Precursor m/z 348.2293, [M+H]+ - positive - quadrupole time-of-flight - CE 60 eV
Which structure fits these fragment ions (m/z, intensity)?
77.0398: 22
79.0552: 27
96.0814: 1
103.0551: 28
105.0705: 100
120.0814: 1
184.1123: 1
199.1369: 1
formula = C19H29N3O3
groups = amide, alcohol, tertiary amine, benzene ring, piperidine, morpholine
smiles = OC1(CC(N)=O)CCCN(Cc2cccc(CN3CCOCC3)c2)C1
